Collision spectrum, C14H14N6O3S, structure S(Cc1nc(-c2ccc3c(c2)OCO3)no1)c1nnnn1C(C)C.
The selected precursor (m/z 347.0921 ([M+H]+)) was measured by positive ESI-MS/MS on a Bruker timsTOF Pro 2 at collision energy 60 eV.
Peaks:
**DOMINANT (>30%)** 87.001 [C2H3N2S+], 115.008 [C2H3N4S+], 121.029, 136.040, 161.035 [C8H5N2O2+], 163.051 [C8H7N2O2+]
**INTERMEDIATE (5-30%)** 71.991, 78.034, 85.969, 103.030, 105.045, 109.028 [C6H5O2+], 131.025 [C7H3N2O+], 133.040 [C7H5N2O+], 146.024, 148.039
CCS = 179.7
